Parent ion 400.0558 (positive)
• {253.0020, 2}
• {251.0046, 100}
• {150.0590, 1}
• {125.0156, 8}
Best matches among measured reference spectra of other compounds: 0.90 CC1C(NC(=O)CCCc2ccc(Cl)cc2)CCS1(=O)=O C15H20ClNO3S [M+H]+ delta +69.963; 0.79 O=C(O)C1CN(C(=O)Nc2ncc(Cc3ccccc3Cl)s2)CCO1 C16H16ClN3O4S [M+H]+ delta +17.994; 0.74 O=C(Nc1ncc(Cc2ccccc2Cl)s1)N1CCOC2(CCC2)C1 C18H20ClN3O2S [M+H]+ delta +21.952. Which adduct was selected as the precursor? [M+H]+. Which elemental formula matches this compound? C16H18ClN3O3S2. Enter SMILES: CC1CN(C(=O)Nc2ncc(Cc3ccccc3Cl)s2)CCS1(=O)=O. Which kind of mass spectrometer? Bruker timsTOF Pro 2. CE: 40 eV. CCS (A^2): 196.8.
